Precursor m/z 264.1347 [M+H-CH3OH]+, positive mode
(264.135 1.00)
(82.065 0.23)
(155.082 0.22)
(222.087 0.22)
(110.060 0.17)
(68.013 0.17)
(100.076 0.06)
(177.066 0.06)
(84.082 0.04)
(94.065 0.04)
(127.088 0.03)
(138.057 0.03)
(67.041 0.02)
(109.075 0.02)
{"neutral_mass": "295.1532", "candidate_formulas": "C14H21N3O4 (+1.5 ppm), C11H22FN3O5 (-2.4 ppm), C17H20F3N (-3.9 ppm), C13H26ClNO4 (-4.7 ppm), C11H25N3O4S (-10.0 ppm); 20 CHNOPSFCl formulas within 10 ppm", "formula": "C14H21N3O4", "neutral_losses": "C3H6 (propene) to 222.087", "name": "2-(methoxymethyl)-1-[3-(propan-2-yl)-1,2-oxazole-5-carbonyl]pyrrolidine-2-carboxamide", "smiles": "COCC1(C(N)=O)CCCN1C(=O)c1cc(C(C)C)no1", "instrument": "Bruker timsTOF Pro 2", "collision_energy": "stepped 20/40/60 eV", "ccs": "161.5"}
